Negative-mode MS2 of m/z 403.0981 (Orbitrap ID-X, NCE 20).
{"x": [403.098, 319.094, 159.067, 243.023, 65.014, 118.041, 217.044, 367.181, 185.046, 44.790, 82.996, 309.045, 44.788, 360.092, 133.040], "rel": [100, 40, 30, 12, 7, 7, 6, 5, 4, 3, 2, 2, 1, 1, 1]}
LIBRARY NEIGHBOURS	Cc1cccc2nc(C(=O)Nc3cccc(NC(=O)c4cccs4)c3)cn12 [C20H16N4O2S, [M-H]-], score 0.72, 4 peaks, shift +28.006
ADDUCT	[M-H]-
FORMULA	C20H16N6O2S
FRAGMENTS	319.094 C16H11N6O2-; 243.023 C12H7N2O2S-; 65.014 C3HN2-
SMILES	Nc1c(C(=O)Nc2cccc(NC(=O)c3cccs3)c2)cnn1-c1ccccn1
